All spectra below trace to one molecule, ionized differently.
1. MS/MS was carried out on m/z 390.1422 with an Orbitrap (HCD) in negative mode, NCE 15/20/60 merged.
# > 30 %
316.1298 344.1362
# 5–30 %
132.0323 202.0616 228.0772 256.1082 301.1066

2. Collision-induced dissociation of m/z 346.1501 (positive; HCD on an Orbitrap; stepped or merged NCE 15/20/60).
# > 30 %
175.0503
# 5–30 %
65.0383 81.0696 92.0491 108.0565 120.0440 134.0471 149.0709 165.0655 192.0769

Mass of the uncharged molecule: 345.1440 from 390.1422 as [M+HCOO]-; 345.1428 from 346.1501 as [M+H]+.
Q: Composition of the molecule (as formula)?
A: C16H19N5O4
Q: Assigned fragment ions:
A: from the [M+H]+ precursor, 120.0440 C7H6NO+, 92.0491 C6H6N+, 81.0696 C6H9+, 65.0383 C5H5+
Q: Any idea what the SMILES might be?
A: COc1ccc(C(=O)NC2CCC(C(=O)O)CC2)cc1-n1cnnn1
